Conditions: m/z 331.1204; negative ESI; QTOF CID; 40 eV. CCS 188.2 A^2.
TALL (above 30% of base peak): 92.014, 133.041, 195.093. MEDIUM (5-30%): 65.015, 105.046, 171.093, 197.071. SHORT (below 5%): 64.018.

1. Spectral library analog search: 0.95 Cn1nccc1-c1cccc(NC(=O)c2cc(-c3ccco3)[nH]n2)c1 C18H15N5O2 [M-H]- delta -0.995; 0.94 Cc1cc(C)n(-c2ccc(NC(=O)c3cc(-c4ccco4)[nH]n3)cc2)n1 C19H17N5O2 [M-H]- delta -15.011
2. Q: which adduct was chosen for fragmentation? [M-H]-
3. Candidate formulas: C19H16N4O2 (+1.1 ppm), C12H13FN10O (+5.7 ppm), C17H15F3N4 (+8.4 ppm); 67 CHNOPSFCl formulas within 10 ppm
4. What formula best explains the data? C19H16N4O2
5. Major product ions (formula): 197.071 C12H9N2O-, 171.093 C11H11N2-, 133.041 C7H5N2O-, 105.046 C6H5N2-, 65.015 C3HN2-
6. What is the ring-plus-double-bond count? 14
7. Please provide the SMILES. Cc1cc(C)c2cc(NC(=O)c3cc(-c4ccco4)[nH]n3)ccc2n1
